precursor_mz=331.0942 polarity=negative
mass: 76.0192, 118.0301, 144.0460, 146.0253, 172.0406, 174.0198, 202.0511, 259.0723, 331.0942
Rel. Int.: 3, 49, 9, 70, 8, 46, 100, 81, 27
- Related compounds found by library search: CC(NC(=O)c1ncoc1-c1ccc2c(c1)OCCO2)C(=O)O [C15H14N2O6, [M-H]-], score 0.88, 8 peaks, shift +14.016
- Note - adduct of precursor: [M-H]-
- Neutral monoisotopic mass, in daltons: 332.1008
- Predicted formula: C16H16N2O6
- Detected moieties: carboxylic acid, amide, benzene ring
- Elucidated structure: CN(CCC(=O)O)C(=O)c1ncoc1-c1ccc2c(c1)OCCO2
- Instrument: Bruker timsTOF Pro 2
- Collision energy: 20/40/60 eV combined
- CCS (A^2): 172.4
